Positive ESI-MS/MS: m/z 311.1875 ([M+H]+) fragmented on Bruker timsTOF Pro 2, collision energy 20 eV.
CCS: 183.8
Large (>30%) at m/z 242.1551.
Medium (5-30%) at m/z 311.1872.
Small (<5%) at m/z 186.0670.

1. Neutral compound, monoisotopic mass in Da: 310.1794
2. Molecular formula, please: C18H22N4O
3. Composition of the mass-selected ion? C18H23N4O+
4. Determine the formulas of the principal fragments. 242.1551 C16H20NO+
5. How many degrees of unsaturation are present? 10
6. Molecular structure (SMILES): O=C(NCC12CCC(CC1)C2)c1ccccc1Cn1cncn1
7. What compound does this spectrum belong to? N-({bicyclo[2.2.1]heptan-1-yl}methyl)-2-[(1H-1,2,4-triazol-1-yl)methyl]benzamide
